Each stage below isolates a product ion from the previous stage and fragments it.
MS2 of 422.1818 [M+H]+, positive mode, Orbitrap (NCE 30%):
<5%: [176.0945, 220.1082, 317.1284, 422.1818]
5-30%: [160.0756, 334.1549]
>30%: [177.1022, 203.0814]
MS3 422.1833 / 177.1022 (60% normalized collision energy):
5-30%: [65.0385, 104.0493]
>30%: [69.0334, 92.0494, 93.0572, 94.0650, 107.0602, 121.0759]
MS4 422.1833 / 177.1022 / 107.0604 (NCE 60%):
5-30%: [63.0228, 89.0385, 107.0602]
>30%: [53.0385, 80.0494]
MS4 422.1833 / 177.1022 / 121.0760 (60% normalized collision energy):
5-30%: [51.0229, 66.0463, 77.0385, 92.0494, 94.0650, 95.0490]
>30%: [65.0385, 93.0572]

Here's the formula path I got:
C22H24N5O4+, minus C12H11N3O3 gives C10H13N2O+, minus C4H6O gives C6H7N2+
C22H24N5O4+, minus C12H11N3O3 gives C10H13N2O+, minus C3H4O gives C7H9N2+
formula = C22H23N5O4
smiles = CC1(c2ccc(CNC(=O)Nc3ccc(N4CCCC4=O)cc3)cc2)NC(=O)NC1=O
